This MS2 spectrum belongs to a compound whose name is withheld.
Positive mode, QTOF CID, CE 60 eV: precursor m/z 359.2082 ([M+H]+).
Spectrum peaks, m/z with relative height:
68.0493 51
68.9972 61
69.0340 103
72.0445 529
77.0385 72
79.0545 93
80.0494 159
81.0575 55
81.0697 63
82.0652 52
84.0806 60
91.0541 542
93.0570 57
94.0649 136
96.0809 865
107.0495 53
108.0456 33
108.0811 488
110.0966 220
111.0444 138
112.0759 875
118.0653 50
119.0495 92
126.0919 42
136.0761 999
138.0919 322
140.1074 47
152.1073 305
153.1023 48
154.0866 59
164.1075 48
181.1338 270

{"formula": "C19H26N4O3", "smiles": "CN(C)C(=O)CC1(O)CCCN(Cc2nc(Cc3ccccc3)no2)C1"}
